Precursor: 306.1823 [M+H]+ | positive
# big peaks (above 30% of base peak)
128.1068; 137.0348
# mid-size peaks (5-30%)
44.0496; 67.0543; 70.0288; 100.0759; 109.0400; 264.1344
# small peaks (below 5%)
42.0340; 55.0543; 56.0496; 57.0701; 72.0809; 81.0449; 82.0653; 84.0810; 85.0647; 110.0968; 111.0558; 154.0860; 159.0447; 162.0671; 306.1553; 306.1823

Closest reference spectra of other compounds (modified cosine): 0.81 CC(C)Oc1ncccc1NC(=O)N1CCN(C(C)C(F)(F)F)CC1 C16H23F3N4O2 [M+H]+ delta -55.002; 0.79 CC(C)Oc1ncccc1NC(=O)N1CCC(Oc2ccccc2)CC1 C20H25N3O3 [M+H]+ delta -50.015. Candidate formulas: C13H24FN3O4 (-0.2 ppm), C14H28NO4P (-1.9 ppm), C15H28ClNO3 (-2.5 ppm), C16H23N3O3 (+3.5 ppm), C14H20FN7 (-4.6 ppm); 7 CHNOPSFCl formulas within 5 ppm. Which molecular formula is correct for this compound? C16H23N3O3. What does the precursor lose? C3H6 (propene) to 264.1344. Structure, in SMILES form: CC(C)Oc1ncccc1NC(=O)N1CCOCC2(CC2)C1. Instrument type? Orbitrap ID-X. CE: merged NCE 15/20/60.
